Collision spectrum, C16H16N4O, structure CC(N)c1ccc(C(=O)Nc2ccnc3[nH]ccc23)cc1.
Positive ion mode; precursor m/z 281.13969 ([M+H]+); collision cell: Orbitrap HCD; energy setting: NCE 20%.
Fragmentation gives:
131.04967 2 C9H7O+
135.05527 27
148.07577 3 C9H10NO+
264.11325 100 C16H14N3O+
281.13995 12 C16H17N4O+
